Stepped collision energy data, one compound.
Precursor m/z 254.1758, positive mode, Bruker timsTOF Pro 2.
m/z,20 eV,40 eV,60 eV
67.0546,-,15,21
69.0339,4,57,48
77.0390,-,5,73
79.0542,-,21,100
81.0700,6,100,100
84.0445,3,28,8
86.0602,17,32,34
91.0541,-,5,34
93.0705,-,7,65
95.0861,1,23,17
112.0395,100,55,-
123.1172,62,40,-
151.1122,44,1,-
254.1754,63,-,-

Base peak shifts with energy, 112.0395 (C5H6NO2+) first, then 81.0700 (C6H9+) at the top of the ramp.
{"adduct": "[M+H-H2O]+", "fragments": "112.0395 C5H6NO2+, 95.0861 C7H11+, 93.0705 C7H9+, 91.0541 C7H7+, 86.0602 C4H8NO+, 84.0445 C4H6NO+, 81.0700 C6H9+, 79.0542 C6H7+", "formula": "C14H25NO4", "smiles": "CCC(C)C(NC(=O)COC1CCCCC1)C(=O)O"}
